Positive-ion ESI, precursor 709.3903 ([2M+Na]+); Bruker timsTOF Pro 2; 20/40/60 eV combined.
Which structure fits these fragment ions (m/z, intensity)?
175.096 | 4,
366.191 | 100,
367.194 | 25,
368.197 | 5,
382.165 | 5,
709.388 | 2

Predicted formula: C18H25N5O2. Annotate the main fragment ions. 366.191 C18H25N5NaO2+.
